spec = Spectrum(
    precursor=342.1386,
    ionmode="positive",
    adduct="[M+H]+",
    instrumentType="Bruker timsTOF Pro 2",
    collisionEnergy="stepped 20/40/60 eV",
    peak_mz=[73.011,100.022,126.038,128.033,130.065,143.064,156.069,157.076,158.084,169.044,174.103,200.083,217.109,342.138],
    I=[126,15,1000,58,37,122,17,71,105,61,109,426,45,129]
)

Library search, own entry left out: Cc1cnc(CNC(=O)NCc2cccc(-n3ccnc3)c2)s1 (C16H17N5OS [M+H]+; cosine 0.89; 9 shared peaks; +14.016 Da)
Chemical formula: C17H19N5OS
Formula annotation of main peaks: 200.083 C11H10N3O+, 174.103 C10H12N3+, 158.084 C10H10N2+, 143.064 C6H11N2S+, 126.038 C6H8NS+
Assigned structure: c1ccc(CNC(=O)NC(C)c2ncc(C)s2)cc1-n1ccnc1
